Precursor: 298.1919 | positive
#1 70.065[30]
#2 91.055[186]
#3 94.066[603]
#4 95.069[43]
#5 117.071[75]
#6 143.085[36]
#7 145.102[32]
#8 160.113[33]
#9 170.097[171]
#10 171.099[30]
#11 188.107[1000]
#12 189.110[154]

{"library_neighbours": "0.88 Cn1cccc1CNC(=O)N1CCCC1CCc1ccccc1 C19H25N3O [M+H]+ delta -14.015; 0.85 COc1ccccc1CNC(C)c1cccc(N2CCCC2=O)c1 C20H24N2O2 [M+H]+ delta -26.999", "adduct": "[M+H]+", "neutral_mass": "297.1841", "formula": "C18H23N3O", "diagnostic_ions": "91.055 = benzyl/tropylium; 70.065 = pyrrolinium (proline/pyrrolidine immonium)", "groups": "urea; benzene ring; pyrrolidine", "name": "2-benzyl-N-[(1-methyl-1H-pyrrol-3-yl)methyl]pyrrolidine-1-carboxamide", "smiles": "Cn1ccc(CNC(=O)N2CCCC2Cc2ccccc2)c1", "instrument": "Bruker timsTOF Pro 2", "collision_energy": "40 eV", "ccs": "168.7"}
